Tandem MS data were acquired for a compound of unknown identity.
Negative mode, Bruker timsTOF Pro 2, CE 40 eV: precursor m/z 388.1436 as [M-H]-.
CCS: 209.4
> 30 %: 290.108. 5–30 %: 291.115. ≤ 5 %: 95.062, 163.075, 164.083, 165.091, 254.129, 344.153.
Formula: C20H24ClN3O3
Smiles: O=C(O)c1ccc(Cl)c(CN2CCC(Cc3nc(C4CCC4)no3)CC2)c1
